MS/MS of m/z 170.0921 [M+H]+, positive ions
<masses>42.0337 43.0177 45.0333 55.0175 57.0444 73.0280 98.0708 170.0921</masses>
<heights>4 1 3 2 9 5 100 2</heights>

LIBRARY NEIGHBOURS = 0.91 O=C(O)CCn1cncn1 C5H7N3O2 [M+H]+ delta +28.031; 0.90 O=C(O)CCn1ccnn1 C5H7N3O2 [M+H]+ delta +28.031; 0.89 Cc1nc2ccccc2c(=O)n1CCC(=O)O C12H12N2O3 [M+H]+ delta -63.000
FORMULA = C7H11N3O2
PRECURSOR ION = C7H12N3O2+
FRAGMENTS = 98.0708 C4H8N3+; 73.0280 C3H5O2+
RDBE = 4
SMILES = Cc1nc(C)n(CCC(=O)O)n1
INSTRUMENT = Orbitrap ID-X
COLLISION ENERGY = NCE 45
